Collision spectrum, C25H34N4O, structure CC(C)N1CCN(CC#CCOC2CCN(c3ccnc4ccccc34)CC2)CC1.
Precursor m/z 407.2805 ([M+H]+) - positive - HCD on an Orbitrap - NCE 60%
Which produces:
DOMINANT (30-100%): 227.1178 [C14H15N2O+] 281.1651 [C18H21N2O+]. INTERMEDIATE (5-30%): 70.0649 [C4H8N+] 86.0961 [C5H12N+] 98.0960 [C6H12N+] 157.0756 [C10H9N2+] 211.1228 [C14H15N2+] 267.1491 [C17H19N2O+]. MINOR (0-5%): 113.1069 [C6H13N2+] 130.0648 [C9H8N+] 169.0758 [C11H9N2+] 229.1336 [C14H17N2O+].
